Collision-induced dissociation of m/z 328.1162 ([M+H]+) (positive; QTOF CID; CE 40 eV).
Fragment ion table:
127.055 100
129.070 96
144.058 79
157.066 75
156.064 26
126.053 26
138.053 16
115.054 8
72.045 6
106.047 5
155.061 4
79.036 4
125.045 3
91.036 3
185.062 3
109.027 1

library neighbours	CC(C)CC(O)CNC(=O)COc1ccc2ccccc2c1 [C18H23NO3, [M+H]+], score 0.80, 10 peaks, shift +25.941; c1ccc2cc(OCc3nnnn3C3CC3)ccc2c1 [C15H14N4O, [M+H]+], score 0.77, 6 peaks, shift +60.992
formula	C16H16F3NO3
smiles	FC(F)(F)C(C)(O)CNC(=O)COc1ccc2ccccc2c1
